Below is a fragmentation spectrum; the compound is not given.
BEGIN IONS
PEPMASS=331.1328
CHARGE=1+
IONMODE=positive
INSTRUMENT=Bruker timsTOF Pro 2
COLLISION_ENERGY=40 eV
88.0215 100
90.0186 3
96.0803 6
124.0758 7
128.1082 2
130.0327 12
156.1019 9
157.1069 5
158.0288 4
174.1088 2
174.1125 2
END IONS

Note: [M+H]+ assumed; M = 331.1328 - 1.0073 = 330.1255 Da.
64 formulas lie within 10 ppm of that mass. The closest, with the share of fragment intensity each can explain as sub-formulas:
C10H18F4N6S +1.7 ppm, 94%
C11H23FN2O6S -1.7 ppm, 93%
C14H22N2O5S +1.8 ppm, 100%
C15H18N6OS -2.3 ppm, 96%
C12H19FN6O2S -5.8 ppm, 100%
Parsimony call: C14H22N2O5S (+1.8 ppm, RDBE 5) beats C12H19FN6O2S, which covers the fragments equally but needs more heteroatom kinds.
How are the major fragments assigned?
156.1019 C8H14NO2+, loss of C6H9NO3S
130.0327 C5H8NOS+, loss of C9H15NO4
124.0758 C7H10NO+, loss of C7H13NO4S
96.0803 C6H10N+, loss of C8H13NO5S
88.0215 C3H6NS+, loss of C11H17NO5
Explained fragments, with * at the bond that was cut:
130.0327 *C1CSCN1C(C)=O
124.0758 *N1CCC(*)(COC)CC1
88.0215 *C1CSCN1*
Identity: 1-(3-acetyl-1,3-thiazolidine-4-carbonyl)-4-(methoxymethyl)piperidine-4-carboxylic acid, C14H22N2O5S, structure COCC1(C(=O)O)CCN(C(=O)C2CSCN2C(C)=O)CC1.
